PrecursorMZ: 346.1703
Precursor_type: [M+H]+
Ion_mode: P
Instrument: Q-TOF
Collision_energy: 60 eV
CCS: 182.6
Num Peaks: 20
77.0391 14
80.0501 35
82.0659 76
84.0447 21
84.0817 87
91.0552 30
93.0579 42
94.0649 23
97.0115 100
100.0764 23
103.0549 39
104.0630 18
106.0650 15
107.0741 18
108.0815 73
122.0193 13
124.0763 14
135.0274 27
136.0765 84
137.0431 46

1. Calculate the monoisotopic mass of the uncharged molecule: 345.1623
2. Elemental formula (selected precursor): C17H24N5OS+
3. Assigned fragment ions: 137.0431 C8H9S+; 135.0274 C8H7S+; 100.0764 C5H10NO+; 97.0115 C5H5S+; 84.0817 C5H10N+; 84.0447 C4H6NO+; 82.0659 C5H8N+; 80.0501 C5H6N+
4. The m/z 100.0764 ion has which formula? C5H10NO+
5. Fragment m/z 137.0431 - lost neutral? C9H15N5O
6. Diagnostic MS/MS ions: 84.0817 = tetrahydropyridinium (piperidine type)
7. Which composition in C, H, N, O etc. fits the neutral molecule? C17H23N5OS
8. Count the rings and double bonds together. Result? 9
9. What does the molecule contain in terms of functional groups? amide, secondary amine, piperidine, pyrrolidine, thiophene
10. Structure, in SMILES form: Cc1c(C(=O)N2CCCC2c2cccs2)nnn1C1CCNCC1
